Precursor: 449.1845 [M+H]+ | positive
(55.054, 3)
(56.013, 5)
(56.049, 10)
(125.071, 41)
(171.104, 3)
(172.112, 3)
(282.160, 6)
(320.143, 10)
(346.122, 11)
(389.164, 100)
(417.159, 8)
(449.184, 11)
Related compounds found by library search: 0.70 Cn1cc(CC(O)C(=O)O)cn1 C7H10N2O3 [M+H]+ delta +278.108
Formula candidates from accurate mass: C29H27ClF2 (+0.6 ppm), C22H35ClFO2PS (+1.0 ppm), C21H28N4O5S (-1.8 ppm), C16H27Cl2FN10 (-2.0 ppm); 105 CHNOPSFCl formulas within 5 ppm
Formula: C21H28N4O5S
For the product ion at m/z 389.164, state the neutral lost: C2H4O2
Name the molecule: METHYL N-({4-[4-METHYL-5-(4-METHYLPHENYL)-1,1-DIOXIDO-3-ISOTHIAZOLYL]-1,4-DIAZEPAN-1-YL}CARBONYL)ALANINATE
Structure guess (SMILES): N1=C(N2CCCN(C(=O)NC(C)C(=O)OC)CC2)C(C)=C(c2ccc(C)cc2)S1(=O)=O
Which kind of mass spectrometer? Orbitrap ID-X, MSn scans merged into one pseudo-MS2
Energy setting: merged NCE 15/20/40/60
